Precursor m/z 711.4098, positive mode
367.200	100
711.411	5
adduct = [2M+Na]+
neutral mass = 344.2100
formula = C20H28N2O3
instrument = Bruker timsTOF Pro 2
collision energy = 20 eV
ccs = 276.4
